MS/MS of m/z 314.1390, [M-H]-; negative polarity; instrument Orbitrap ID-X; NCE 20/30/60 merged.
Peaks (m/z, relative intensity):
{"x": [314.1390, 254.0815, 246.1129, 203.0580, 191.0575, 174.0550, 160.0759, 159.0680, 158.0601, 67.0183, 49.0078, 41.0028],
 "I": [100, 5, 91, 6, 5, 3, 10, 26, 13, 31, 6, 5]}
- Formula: C18H21NO4
- Tentative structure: C12=C(C(=O)CCC1)C(c1ccco1)C(C(=O)OC(C)C)=C(C)N2
